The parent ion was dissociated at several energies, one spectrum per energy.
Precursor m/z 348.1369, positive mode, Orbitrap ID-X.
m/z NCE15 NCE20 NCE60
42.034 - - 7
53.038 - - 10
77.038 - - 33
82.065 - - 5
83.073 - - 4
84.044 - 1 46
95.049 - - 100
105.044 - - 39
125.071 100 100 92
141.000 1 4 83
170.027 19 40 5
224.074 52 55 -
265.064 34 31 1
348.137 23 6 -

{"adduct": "[M+H]+", "fragments": "224.074 C11H14NO2S+, 170.027 C7H8NO2S+, 141.000 C6H5O2S+, 125.071 C6H9N2O+, 105.044 C6H5N2+, 77.038 C6H5+, 53.038 C4H5+", "formula": "C17H21N3O3S", "smiles": "Cc1cc(OC2CCN(S(=O)(=O)c3ccccc3)CC2)nc(C)n1"}
